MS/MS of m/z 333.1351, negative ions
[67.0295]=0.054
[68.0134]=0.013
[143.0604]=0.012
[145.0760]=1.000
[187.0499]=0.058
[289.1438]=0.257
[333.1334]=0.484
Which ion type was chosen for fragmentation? [M-H]-. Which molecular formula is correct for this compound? C19H18N4O2. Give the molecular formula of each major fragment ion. 289.1438 C18H17N4-. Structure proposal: Cc1cc(C)cc(Nc2nccc(Nc3ccc(C(=O)O)cc3)n2)c1. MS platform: Orbitrap ID-X. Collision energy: merged NCE 20/30/60.
